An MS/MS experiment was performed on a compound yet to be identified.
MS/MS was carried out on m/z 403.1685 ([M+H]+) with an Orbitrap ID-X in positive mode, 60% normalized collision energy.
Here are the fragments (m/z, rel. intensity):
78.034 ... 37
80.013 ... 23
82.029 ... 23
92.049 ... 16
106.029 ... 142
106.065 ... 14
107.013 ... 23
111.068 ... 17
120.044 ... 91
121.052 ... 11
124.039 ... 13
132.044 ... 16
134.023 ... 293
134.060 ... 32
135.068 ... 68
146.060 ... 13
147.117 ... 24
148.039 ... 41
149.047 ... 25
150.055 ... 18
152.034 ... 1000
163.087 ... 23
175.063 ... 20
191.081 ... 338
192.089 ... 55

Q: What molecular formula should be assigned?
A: C21H26N2O4S
Q: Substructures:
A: lactam; aniline nitrogen; sulfonamide; benzene ring
Q: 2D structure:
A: Cc1c(C)c(C)c(S(=O)(=O)Nc2ccc3c(c2)C(=O)N(C)CCO3)c(C)c1C
